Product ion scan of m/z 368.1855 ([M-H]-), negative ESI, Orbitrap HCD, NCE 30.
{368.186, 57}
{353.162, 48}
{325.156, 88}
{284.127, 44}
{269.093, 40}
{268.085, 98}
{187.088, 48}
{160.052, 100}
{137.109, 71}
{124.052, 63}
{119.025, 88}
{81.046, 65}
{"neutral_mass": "369.1913", "candidate_formulas": "C17H28ClN5O2 (-1.0 ppm), C18H23N7O2 (+3.9 ppm), C10H24F5N7O2 (+4.4 ppm); 22 CHNOPSFCl formulas within 5 ppm", "formula": "C18H23N7O2", "precursor_ion": "C18H22N7O2-", "smiles": "COc1ccc(NC(=O)c2cnn(C(C)(C)C)c2C)cc1-n1nnnc1C"}
